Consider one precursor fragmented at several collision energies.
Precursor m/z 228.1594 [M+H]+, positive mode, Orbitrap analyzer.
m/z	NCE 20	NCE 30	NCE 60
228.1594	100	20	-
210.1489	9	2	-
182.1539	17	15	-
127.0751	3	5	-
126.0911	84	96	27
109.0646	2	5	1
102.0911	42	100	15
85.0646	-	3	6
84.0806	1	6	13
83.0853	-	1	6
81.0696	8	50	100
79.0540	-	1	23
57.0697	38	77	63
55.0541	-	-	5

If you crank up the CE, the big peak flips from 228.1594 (C12H22NO3+) to 81.0696 (C6H9+).
Fragments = 182.1539 C11H20NO+, 126.0911 C7H12NO+, 102.0911 C5H12NO+, 84.0806 C5H10N+, 81.0696 C6H9+, 79.0540 C6H7+, 57.0697 C4H9+
Formula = C12H21NO3
Smiles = CC(C)(C)C(=O)NC1CCC(C(=O)O)CC1
